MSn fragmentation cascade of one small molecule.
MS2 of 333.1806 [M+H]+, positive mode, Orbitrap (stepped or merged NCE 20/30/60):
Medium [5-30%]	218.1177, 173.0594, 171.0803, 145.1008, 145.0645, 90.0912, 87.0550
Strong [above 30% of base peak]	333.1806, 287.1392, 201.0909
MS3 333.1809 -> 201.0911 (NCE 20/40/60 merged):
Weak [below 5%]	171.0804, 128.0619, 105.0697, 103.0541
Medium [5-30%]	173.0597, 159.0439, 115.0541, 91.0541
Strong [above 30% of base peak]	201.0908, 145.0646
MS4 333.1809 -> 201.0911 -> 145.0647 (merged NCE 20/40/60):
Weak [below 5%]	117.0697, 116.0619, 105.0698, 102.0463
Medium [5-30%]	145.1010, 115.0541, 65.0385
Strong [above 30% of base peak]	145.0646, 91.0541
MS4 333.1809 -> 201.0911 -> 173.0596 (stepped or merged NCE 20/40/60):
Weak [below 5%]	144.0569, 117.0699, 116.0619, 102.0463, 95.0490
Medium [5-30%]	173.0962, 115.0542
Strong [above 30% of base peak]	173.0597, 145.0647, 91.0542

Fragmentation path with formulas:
C18H25N2O4+ -(C5H12N2O2)-> C13H13O2+ -(C3H4O)-> C10H9O+
C18H25N2O4+ -(C5H12N2O2)-> C13H13O2+ -(C2H4)-> C11H9O2+
formula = C18H24N2O4
smiles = CCOCCN1C(=O)NC2c3cc(C)ccc3OC13CCCOC23
